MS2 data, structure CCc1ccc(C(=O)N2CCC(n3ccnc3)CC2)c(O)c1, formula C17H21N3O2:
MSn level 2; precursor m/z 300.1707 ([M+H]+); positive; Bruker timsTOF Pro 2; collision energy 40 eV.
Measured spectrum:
m/z 152.1186 intensité 4.5 C8H14N3+
m/z 149.0605 intensité 100.0 C9H9O2+
m/z 84.0810 intensité 12.2 C5H10N+
m/z 69.0450 intensité 9.2 C3H5N2+
